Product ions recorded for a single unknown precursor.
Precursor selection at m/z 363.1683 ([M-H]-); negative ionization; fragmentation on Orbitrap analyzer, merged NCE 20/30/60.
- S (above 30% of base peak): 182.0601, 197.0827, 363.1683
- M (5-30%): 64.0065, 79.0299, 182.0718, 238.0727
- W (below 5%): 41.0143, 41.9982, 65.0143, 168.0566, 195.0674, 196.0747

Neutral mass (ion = [M-H]-): 363.1683 + 1.0073 = 364.1756 Da.
There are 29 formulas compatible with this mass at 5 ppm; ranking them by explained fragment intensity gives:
C18H20N8O -1.2 ppm, 100%
C10H24N10O3S +0.6 ppm, 99%
C15H21FN8O2 -4.3 ppm, 97%
C18H28N4S2 +0.1 ppm, 96%
Most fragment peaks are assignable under C18H20N8O, so it is kept (-1.2 ppm, RDBE 13).
How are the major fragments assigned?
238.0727 C12H8N5O-, loss of C6H11N3
197.0827 C11H9N4-, loss of C7H10N4O
196.0747 C11H8N4-, loss of C7H11N4O
195.0674 C11H7N4-, loss of C7H12N4O
182.0718 C11H8N3-, loss of C7H11N5O
64.0065 C3N2-, loss of C15H19N6O
41.9982 CNO-, loss of C17H19N7; cyanate
Bond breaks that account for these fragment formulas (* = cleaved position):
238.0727 *C(=O)Nc1[nH]nc2c1c(-c1ccccc1)nn2C
197.0827 *c1[nH]nc2c1c(-c1ccccc1)nn2C
196.0747 *c1[nH]nc2c1c(-c1ccccc1)nn2C
195.0674 *c1[nH]nc2c1c(-c1ccccc1)nn2C
ID: Cc1c(C(=O)Nc2[nH]nc3c2c(-c2ccccc2)nn3C)nnn1C(C)C  FORMULA: C18H20N8O
